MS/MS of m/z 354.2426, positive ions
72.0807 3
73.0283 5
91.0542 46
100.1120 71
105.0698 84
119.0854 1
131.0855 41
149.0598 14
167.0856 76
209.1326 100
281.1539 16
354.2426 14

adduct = [M+H]+
formula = C23H31NO2
precursor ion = C23H32NO2+
fragments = 281.1539 C19H21O2+, 209.1326 C16H17+, 167.0856 C13H11+, 131.0855 C10H11+, 100.1120 C6H14N+
rdbe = 9
class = Benzenoids > Benzene and substituted derivatives > Diphenylmethanes
smiles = CCN(CC)CCOC(=O)C(CCC)(c1ccccc1)c1ccccc1
name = proadifen
instrument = Orbitrap ID-X
collision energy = 30% (normalized)
